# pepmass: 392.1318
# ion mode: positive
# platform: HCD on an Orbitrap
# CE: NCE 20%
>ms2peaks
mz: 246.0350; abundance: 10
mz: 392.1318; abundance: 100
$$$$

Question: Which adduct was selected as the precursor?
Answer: [M+H]+
Question: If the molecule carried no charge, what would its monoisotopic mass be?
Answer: 391.1245
Question: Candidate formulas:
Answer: C21H15F2N5O (+0.1 ppm), C13H17ClF3N9 (-0.6 ppm), C17H27Cl2N3OS (-1.7 ppm), C14H21F4NO7 (-2.3 ppm); 63 CHNOPSFCl formulas within 5 ppm
Question: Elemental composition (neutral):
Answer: C21H15F2N5O
Question: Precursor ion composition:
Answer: C21H16F2N5O+
Question: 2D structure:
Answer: Nc1ccc(F)c(C(=O)c2c[nH]c3ncc(-c4cnc(C5CC5)nc4)cc23)c1F
